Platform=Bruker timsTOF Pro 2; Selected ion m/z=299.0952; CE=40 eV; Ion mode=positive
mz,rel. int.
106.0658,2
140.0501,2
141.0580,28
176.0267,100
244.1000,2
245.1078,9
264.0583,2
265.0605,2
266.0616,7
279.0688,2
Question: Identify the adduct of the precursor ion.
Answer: [M+H]+
Question: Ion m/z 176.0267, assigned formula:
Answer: C10H7ClN+
Question: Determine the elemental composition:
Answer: C17H15ClN2O
Question: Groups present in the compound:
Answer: alcohol, aniline nitrogen, benzene ring, pyridine, aryl chloride
Question: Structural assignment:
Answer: OCc1cccc(NCc2cc(Cl)cc3cccnc23)c1
Question: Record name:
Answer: (3-{[(6-chloroquinolin-8-yl)methyl]amino}phenyl)methanol
